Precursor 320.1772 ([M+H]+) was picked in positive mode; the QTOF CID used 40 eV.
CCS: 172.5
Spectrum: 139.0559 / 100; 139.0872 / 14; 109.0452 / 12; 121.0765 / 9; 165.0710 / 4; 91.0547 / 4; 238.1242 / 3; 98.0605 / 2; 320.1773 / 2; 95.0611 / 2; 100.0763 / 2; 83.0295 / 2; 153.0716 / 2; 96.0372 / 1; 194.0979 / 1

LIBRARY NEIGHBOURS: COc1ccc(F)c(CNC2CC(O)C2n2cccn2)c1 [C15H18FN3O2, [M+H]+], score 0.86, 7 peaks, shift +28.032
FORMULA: C17H22FN3O2
FRAGMENTS: 165.0710 C10H10FO+, 139.0559 C8H8FO+, 121.0765 C7H9N2+, 109.0452 C7H6F+, 91.0547 C7H7+
GROUPS: methoxy; tertiary amine; benzene ring; morpholine; pyrazole; aryl fluoride
SMILES: COc1cc(F)cc(CN2CCOC(Cn3cc(C)cn3)C2)c1
